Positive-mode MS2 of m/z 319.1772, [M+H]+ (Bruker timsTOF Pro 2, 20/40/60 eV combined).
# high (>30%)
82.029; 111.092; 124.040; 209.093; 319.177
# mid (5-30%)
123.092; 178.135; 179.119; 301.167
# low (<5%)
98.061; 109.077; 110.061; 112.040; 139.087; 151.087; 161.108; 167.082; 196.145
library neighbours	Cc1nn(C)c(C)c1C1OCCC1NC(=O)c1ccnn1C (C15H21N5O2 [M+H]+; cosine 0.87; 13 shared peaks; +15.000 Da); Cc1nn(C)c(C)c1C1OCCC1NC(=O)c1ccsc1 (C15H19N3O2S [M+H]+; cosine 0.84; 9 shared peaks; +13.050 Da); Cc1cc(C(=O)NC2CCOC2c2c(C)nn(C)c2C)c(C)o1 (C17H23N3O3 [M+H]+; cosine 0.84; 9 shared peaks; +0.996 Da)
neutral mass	318.1692
formula	C16H22N4O3
fragments	209.093 C10H13N2O3+, 178.135 C10H16N3+, 124.040 C6H6NO2+, 111.092 C6H11N2+, 82.029 C4H4NO+
smiles	o1nc(C)c(C(=O)NC2CCOC2c2c(C)nn(C)c2C)c1C
name	3,5-dimethyl-N-[(2R,3S)-2-(1,3,5-trimethyl-1H-pyrazol-4-yl)oxolan-3-yl]-1,2-oxazole-4-carboxamide
